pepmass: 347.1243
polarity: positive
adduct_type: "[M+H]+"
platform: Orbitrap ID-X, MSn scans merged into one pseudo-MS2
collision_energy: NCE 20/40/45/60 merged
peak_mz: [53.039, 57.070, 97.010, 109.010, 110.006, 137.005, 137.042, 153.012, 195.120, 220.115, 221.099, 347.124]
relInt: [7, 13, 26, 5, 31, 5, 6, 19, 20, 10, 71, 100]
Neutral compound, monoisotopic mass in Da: 346.1174
Which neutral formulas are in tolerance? C10H24ClN4O5P (-0.8 ppm), C18H22N2OS2 (-1.0 ppm), C13H14F4N6O (+1.4 ppm), C13H22F4N2S2 (+2.8 ppm); 42 CHNOPSFCl formulas within 5 ppm
Based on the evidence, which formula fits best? C18H22N2OS2
Assign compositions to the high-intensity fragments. 221.099 C13H17OS+; 220.115 C13H18NS+; 195.120 C12H19S+; 153.012 C6H5N2OS+; 110.006 C5H4NS+; 97.010 C5H5S+; 57.070 C4H9+; 53.039 C4H5+
Can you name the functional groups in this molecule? amide, thiophene
Can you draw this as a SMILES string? CC(C)(C)C1CCc2c(C(=O)NN=Cc3cccs3)csc2C1
